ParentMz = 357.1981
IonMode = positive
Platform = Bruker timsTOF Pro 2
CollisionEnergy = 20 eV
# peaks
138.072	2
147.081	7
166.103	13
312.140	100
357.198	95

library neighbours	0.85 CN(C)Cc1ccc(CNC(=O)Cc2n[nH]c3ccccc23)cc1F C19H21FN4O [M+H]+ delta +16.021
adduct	[M+H]+
neutral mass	356.1900
candidate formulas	C21H25FN2O2 (+2.3 ppm), C13H30ClFN6S (-4.8 ppm), C17H31ClF2O3 (-6.1 ppm), C14H22F2N8O (+6.6 ppm); 48 CHNOPSFCl formulas within 10 ppm
formula	C21H25FN2O2
fragments	312.140 C19H19FNO2+; 166.103 C10H13FN+
smiles	CN(C)CC(NC(=O)C1CCCc2c(O)cccc21)c1ccc(F)cc1
